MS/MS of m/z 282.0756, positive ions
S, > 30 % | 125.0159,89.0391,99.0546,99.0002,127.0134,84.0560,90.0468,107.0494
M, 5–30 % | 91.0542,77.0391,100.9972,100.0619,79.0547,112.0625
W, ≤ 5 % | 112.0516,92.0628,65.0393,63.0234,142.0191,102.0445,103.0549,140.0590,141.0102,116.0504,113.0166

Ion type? [M+H]+
Anyone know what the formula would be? C11H12ClN5O2
Informative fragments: 125.0159 = chlorobenzyl, 77.0391 = phenyl
Moieties: amide, benzene ring, aryl chloride
In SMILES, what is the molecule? Cc1cc(Cl)ccc1OCC(=O)Nc1nnn(C)n1
Instrument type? Bruker timsTOF Pro 2
CE: 60 eV
CCS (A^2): 165.8
